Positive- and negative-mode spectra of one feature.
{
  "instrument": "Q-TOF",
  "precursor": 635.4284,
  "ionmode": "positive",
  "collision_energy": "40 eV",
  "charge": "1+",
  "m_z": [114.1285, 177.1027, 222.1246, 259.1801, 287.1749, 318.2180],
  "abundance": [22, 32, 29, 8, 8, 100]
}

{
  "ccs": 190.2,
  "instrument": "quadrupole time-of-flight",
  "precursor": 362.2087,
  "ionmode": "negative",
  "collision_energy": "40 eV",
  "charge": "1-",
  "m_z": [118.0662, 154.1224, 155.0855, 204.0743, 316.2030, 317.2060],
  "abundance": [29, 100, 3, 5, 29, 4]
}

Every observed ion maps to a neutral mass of 317.2106 from 635.4284 as [2M+H]+, 317.2105 from 362.2087 as [M+HCOO]-.
Q: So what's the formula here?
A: C18H27N3O2
Q: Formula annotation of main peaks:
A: from the [2M+H]+ precursor, 318.2180 C18H28N3O2+; 259.1801 C16H23N2O+; 222.1246 C11H16N3O2+; 177.1027 C10H13N2O+; 114.1285 C7H16N+
Q: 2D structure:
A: c1cc(CC(=O)NC)ccc1NCC(=O)NC1CCCCC1C
